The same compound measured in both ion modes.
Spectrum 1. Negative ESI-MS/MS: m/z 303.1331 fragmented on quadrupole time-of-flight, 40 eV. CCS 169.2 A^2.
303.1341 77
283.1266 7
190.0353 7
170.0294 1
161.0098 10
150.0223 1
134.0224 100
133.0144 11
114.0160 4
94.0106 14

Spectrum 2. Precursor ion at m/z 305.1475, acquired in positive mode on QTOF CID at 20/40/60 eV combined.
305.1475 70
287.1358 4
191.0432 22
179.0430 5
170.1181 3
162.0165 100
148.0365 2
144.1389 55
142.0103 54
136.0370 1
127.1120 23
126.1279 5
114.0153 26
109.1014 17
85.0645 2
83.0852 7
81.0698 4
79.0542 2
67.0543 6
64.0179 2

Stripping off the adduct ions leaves 304.1404 from 303.1331 as [M-H]-; 304.1402 from 305.1475 as [M+H]+.
Formula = C14H19F3N2O2
Fragments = from the [M+H]+ precursor, 162.0165 C6H3F3NO+; 144.1389 C8H18NO+; 142.0103 C6H2F2NO+; 127.1120 C8H15O+; 114.0153 C5H2F2N+
Smiles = C1CC(CC)(CNC(=O)c2ccc(C(F)(F)F)[nH]2)CCO1
Name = N-[(4-ethyloxan-4-yl)methyl]-5-(trifluoromethyl)-1H-pyrrole-2-carboxamide
